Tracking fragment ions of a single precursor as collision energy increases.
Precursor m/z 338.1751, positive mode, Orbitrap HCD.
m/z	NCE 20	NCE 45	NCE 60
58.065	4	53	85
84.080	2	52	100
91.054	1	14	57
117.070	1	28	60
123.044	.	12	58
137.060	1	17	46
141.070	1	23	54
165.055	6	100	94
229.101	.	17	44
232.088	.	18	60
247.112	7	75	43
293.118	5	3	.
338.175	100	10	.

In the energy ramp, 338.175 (C21H24NO3+) starts as the base peak and 84.080 (C5H10N+) ends as it.
- Which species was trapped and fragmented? [M+H]+
- Which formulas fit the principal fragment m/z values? 247.112 C18H15O+, 232.088 C17H12O+, 229.101 C18H13+, 165.055 C9H9O3+, 141.070 C11H9+, 137.060 C8H9O2+, 123.044 C7H7O2+, 117.070 C9H9+
- Molecular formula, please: C21H23NO3
- Name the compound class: Organoheterocyclic compounds > Benzoxepines > Dibenzoxepines
- In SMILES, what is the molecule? CN(C)CCC=C1c2ccccc2COc2ccc(CC(=O)O)cc21
- Can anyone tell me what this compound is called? Olopatadine
